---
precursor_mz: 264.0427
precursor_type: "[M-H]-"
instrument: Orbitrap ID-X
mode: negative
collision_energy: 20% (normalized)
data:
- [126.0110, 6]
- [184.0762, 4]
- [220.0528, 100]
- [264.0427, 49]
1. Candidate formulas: C11H14ClF2NS (-1.4 ppm), C13H12ClNO3 (-2.2 ppm), C6H11F4N3O2S (-3.1 ppm), C5H14Cl2FN5O2 (-3.3 ppm), C14H7N3O3 (+4.7 ppm); 16 CHNOPSFCl formulas within 5 ppm
2. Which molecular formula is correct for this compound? C13H12ClNO3
3. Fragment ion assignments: 220.0528 C12H11ClNO-; 184.0762 C12H10NO-; 126.0110 C6H5ClN-
4. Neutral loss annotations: CO2 (carbon dioxide) to 220.0528
5. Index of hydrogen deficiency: 8
6. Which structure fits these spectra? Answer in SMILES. O=C(O)c1cc(Cl)cc(NC(=O)C2CC=CC2)c1
